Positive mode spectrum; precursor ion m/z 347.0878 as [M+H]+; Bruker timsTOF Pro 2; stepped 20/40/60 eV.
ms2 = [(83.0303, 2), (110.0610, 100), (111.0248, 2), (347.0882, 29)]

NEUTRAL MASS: 346.0799
CANDIDATE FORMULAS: C14H16F2N2O4S (+1.8 ppm), C9H11F5N6O3 (-2.2 ppm), C17H15F5S (-2.7 ppm), C11H14F4N2O6 (+5.0 ppm), C16H14F4O4 (-6.6 ppm); 111 CHNOPSFCl formulas within 10 ppm
FORMULA: C14H16F2N2O4S
NAME: 4-(2,2-difluoroethoxy)-N-[(4,5-dimethyl-1,3-oxazol-2-yl)methyl]benzene-1-sulfonamide
SMILES: Cc1nc(CNS(=O)(=O)c2ccc(OCC(F)F)cc2)oc1C
